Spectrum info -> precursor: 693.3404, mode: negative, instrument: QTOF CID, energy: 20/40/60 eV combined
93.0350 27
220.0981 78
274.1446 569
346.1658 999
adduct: [2M-H]-
formula: C19H25NO5
fragments: 346.1658 C19H24NO5-, 274.1446 C16H20NO3-, 220.0981 C12H14NO3-
smiles: O=C(O)CCN(C(=O)c1ccccc1OCC1CC1)C1CCOCC1
name: 3-{1-[2-(cyclopropylmethoxy)phenyl]-N-(oxan-4-yl)formamido}propanoic acid
